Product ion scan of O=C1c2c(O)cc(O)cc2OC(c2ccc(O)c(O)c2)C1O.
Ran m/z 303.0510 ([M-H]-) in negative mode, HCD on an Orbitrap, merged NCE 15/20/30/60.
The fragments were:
57.0341:289 65.0028:57 83.0134:95 123.0447:85[C7H7O2-] 125.0241:446[C6H5O3-] 150.0318:72[C8H6O3-] 175.0396:58 177.0191:191[C9H5O4-] 178.9983:95[C8H3O5-] 181.0140:58[C8H5O5-] 217.0501:60[C12H9O4-] 241.0499:56[C14H9O4-] 259.0605:84[C14H11O5-] 275.0554:109[C14H11O6-] 285.0397:999[C15H9O6-] 303.0503:342[C15H11O7-]
